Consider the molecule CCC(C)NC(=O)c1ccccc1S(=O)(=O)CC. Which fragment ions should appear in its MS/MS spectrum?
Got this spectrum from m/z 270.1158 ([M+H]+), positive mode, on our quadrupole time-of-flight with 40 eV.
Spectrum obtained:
strong: 168.9962 [C7H5O3S+]. medium: 104.0262 [C7H4O+] 97.0110 [C5H5S+] 170.9931 141.0012 [C6H5O2S+] 113.0061 [C5H5OS+] 121.0285. weak: 151.9929 [C7H4O2S+] 125.0062 [C6H5OS+] 76.0306 [C6H4+] 85.0105 197.0277 [C9H9O3S+] 120.0196 77.0384 [C6H5+].
Ion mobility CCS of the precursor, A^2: 156.1
